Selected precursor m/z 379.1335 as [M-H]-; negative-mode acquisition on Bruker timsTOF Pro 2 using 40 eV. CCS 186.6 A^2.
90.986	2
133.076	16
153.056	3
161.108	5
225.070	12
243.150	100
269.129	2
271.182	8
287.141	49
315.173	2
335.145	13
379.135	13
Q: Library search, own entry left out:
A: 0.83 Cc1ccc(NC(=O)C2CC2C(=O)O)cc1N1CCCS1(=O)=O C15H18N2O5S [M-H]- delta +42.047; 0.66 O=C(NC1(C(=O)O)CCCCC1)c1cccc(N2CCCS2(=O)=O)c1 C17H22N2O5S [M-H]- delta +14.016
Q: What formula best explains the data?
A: C18H24N2O5S
Q: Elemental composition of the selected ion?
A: C18H23N2O5S-
Q: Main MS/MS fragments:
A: 287.141 C16H19N2O3-; 243.150 C15H19N2O-; 133.076 C8H9N2-
Q: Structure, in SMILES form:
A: Cc1ccc(NC(=O)C2CCCC(C(=O)O)C2)cc1N1CCCS1(=O)=O
Q: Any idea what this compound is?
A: 3-{[3-(1,1-dioxo-1lambda6,2-thiazolidin-2-yl)-4-methylphenyl]carbamoyl}cyclohexane-1-carboxylic acid
